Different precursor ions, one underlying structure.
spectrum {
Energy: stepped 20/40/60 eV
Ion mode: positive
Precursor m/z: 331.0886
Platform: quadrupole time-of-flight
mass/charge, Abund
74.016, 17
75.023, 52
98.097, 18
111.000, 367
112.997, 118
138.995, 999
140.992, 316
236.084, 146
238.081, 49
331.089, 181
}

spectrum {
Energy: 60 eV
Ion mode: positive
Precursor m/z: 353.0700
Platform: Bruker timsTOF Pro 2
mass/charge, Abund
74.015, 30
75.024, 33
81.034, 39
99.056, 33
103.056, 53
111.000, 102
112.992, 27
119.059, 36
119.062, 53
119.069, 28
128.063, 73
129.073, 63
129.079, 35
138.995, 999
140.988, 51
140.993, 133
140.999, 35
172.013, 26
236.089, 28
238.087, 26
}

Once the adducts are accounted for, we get 330.0813 from 331.0886 as [M+H]+; 330.0808 from 353.0700 as [M+Na]+.
Which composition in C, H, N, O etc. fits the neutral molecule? C14H19ClN2O3S
Which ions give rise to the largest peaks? from the [M+H]+ precursor, 236.084 C13H15ClNO+; 138.995 C7H4ClO+; 111.000 C6H4Cl+; 75.023 C6H3+
2D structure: CS(=O)(=O)NCC1CCCCN1C(=O)c1ccccc1Cl
